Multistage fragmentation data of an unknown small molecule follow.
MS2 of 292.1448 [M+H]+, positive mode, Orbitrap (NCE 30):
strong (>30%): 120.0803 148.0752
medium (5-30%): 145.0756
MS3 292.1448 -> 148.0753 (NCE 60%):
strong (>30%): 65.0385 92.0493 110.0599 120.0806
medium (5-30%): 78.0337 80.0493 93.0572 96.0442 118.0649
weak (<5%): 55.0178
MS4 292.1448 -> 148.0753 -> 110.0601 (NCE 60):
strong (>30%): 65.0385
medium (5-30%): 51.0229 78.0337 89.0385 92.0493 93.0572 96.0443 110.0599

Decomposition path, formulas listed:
C18H18N3O+ -(C9H8N2)-> C9H10NO+ -(C3H2)-> C6H8NO+
Which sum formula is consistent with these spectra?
C18H17N3O
In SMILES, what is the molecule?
O=C(CCCc1ccccn1)Nc1cnc2ccccc2c1
